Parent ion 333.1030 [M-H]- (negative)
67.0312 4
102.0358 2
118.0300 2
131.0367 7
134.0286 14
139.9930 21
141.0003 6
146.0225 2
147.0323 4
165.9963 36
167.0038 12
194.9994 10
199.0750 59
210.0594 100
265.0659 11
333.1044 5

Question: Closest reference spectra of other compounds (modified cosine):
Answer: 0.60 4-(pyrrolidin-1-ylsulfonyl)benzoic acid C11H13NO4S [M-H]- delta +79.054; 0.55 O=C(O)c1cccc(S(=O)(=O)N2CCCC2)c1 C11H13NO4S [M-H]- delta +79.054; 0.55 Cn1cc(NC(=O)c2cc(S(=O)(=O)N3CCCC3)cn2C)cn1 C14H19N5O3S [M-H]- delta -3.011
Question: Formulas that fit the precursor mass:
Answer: C15H18N4O3S (+0.9 ppm), C12H19FN4O4S (-2.5 ppm), C10H22O12 (-2.5 ppm), C13H25Cl2FO4 (-3.3 ppm), C13H20F5O2P (-5.5 ppm); 77 CHNOPSFCl formulas within 10 ppm
Question: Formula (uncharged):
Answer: C15H18N4O3S
Question: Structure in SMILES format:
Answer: O=C(NCc1ccc(S(=O)(=O)N2CCCC2)cc1)c1cc[nH]n1
Question: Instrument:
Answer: Bruker timsTOF Pro 2
Question: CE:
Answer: 40 eV
Question: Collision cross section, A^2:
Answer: 174.1
